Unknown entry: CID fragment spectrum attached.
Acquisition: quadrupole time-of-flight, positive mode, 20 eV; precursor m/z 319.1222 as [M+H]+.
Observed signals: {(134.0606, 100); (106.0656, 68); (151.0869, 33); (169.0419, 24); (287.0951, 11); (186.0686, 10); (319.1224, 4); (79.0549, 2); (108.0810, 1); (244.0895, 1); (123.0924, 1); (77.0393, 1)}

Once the [M+H]+ adduct is accounted for, M = 319.1222 - 1.0073 = 318.1149 Da.
Accurate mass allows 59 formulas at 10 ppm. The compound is C17H19ClN2O2 (+4.5 ppm, 9 rings plus double bonds).
The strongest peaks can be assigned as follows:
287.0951 C16H16ClN2O+, loss of methanol (CH4O)
186.0686 C9H13ClNO+, loss of C8H7NO
169.0419 C9H10ClO+, loss of C8H10N2O
151.0869 C8H11N2O+, loss of C9H9ClO
134.0606 C8H8NO+, loss of C9H12ClNO
106.0656 C7H8N+, loss of C10H12ClNO2
Bond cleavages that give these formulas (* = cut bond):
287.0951 *CC(NC(=O)c1[nH]ccc1C1CC1)c1cccc(Cl)c1
186.0686 *NC(COC)c1cccc(Cl)c1
169.0419 *C(COC)c1cccc(Cl)c1
151.0869 *NC(=O)c1[nH]ccc1C1CC1
The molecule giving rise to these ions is c1(Cl)cccc(C(COC)NC(=O)c2[nH]ccc2C2CC2)c1 (C17H19ClN2O2).
